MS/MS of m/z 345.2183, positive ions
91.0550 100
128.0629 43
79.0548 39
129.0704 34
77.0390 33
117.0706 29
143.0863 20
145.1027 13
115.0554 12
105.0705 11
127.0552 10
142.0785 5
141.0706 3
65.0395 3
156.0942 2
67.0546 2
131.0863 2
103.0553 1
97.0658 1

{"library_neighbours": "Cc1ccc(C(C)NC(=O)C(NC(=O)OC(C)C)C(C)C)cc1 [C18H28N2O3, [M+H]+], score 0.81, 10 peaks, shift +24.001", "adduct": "[M+H]+", "neutral_mass": "344.2100", "formula": "C20H28N2O3", "precursor_ion": "C20H29N2O3+", "smiles": "O=C(NC1C=CC(CO)C1)NC(CC1CCOCC1)c1ccccc1", "instrument": "Bruker timsTOF Pro 2", "collision_energy": "60 eV", "ccs": "189.0"}
